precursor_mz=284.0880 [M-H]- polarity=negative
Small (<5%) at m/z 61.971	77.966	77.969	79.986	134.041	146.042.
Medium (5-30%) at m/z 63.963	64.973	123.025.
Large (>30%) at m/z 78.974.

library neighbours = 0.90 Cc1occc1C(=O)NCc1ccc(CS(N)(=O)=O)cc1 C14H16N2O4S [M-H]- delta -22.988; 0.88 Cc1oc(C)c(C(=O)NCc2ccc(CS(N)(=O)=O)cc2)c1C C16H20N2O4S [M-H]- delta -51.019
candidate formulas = C12H16FN3O2S (+1.9 ppm), C9H17F2N3O3S (-2.1 ppm), C10H21FNO3PS (-3.9 ppm), C14H17ClFNO2 (+7.3 ppm), C14H14F3NO2 (-8.4 ppm); 29 CHNOPSFCl formulas within 10 ppm
formula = C12H16FN3O2S
precursor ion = C12H15FN3O2S-
fragments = 78.974 HNO2S-; 63.963 O2S-
groups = sulfonamide; benzene ring; indole; aryl fluoride
smiles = C(Cc1c[nH]c2cc(F)ccc12)NS(=O)(=O)N(C)C
name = {[2-(6-fluoro-1H-indol-3-yl)ethyl]sulfamoyl}dimethylamine
instrument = Bruker timsTOF Pro 2
collision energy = 60 eV
ccs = 156.6
